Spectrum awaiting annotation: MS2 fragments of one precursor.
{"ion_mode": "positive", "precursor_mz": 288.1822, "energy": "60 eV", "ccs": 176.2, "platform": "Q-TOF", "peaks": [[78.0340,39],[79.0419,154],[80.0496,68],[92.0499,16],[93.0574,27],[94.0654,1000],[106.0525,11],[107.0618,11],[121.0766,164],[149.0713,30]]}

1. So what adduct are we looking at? [M+H]+
2. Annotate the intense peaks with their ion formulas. 121.0766 C7H9N2+, 94.0654 C6H8N+, 79.0419 C5H5N+
3. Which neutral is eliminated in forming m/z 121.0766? C8H13N3O
4. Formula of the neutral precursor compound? C15H21N5O
5. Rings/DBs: 8
6. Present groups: amide, aniline nitrogen, pyridine, imidazole
7. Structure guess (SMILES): CC(CNC(=O)c1ccnc(N(C)C)c1)Cn1ccnc1
